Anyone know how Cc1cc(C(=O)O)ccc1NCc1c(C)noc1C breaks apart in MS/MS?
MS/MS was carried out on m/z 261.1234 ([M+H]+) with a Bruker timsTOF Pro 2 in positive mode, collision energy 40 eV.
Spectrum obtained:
157.088 14
152.070 10 C8H10NO2+
134.060 100 C8H8NO+
110.061 21 C6H8NO+
108.081 23 C7H10N+
106.066 60 C7H8N+
93.058 16 C6H7N+
91.056 8 C7H7+
82.066 46 C5H8N+
79.055 18 C6H7+
77.039 10 C6H5+
68.050 44 C4H6N+
CCS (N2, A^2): 164.6
